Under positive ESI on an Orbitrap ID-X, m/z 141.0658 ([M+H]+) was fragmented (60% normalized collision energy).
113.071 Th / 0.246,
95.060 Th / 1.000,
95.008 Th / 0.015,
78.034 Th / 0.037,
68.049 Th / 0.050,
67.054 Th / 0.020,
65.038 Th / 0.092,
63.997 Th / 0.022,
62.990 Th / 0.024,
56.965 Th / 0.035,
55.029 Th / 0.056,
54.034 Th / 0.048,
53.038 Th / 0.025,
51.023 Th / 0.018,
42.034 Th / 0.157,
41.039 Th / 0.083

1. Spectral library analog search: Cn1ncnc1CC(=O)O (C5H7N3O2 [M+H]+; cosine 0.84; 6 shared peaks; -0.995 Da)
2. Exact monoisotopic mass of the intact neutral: 140.0586
3. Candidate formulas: C6H8N2O2 (-0.4 ppm)
4. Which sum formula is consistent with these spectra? C6H8N2O2
5. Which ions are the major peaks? 113.071 C5H9N2O+, 95.060 C5H7N2+, 78.034 C5H4N+
6. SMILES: Cc1cc(CC(=O)O)n[nH]1
